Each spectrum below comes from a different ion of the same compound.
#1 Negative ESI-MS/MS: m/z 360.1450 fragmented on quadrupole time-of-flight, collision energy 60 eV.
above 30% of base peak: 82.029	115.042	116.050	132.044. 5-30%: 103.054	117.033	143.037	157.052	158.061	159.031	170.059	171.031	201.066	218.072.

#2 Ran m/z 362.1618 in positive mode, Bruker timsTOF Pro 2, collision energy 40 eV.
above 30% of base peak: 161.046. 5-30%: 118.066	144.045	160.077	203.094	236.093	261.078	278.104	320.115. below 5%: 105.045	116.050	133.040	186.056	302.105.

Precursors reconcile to 361.1523 from 360.1450 as [M-H]-; 361.1545 from 362.1618 as [M+H]+.
Q: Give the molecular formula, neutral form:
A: C20H19N5O2
Q: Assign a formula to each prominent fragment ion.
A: from the [M+H]+ precursor, 320.115 C17H14N5O2+, 203.094 C10H11N4O+, 161.046 C7H5N4O+, 160.077 C10H10NO+, 144.045 C9H6NO+
Q: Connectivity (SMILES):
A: Cc1onc(-c2ccccc2)c1C(=O)Nc1cnc2c(cnn2C(C)C)c1
